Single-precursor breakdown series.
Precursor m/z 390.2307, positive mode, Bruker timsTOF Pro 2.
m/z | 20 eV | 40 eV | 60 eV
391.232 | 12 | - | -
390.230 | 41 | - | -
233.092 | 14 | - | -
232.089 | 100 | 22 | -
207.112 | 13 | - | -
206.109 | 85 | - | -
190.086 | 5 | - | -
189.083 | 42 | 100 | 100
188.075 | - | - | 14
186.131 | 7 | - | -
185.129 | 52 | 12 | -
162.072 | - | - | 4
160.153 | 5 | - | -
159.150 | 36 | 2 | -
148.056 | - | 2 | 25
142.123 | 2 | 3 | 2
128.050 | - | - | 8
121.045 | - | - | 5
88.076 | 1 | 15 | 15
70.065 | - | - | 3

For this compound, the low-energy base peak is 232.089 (C12H11FN3O+) and the high-energy base peak is 189.083 (C11H10FN2+).
ADDUCT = [M+H]+
FORMULA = C20H28FN5O2
SMILES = Cn1ccnc1C(NC(=O)NCC(C)(C)N1CCOCC1)c1ccccc1F
